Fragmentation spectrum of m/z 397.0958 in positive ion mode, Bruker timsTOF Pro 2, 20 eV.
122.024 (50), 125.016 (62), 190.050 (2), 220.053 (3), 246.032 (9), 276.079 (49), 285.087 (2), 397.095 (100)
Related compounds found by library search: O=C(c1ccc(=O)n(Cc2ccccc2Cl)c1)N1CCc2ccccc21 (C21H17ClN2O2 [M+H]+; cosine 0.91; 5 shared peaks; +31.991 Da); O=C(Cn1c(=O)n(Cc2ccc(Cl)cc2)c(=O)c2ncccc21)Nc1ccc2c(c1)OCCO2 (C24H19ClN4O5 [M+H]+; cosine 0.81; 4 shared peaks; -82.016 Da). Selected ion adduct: [M+H]+. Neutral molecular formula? C21H17ClN2O4. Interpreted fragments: 246.032 C13H9ClNO2+, 220.053 C12H11ClNO+, 125.016 C7H6Cl+, 122.024 C6H4NO2+. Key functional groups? amide, benzene ring, pyridine, aryl chloride. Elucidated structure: O=C(Nc1cccc2c1OCCO2)c1ccc(=O)n(Cc2ccccc2Cl)c1.
